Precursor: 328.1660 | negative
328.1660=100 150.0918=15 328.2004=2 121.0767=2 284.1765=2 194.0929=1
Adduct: [M-H]-
Formula: C18H23N3O3
Groups: carboxylic acid, amide, pyrrolidine, imidazole
Smiles: Cn1cncc1C1CN(C(=O)C2CC3C=CC2CC3)CC1C(=O)O
Instrument: Orbitrap ID-X
Collision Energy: 20% (normalized)
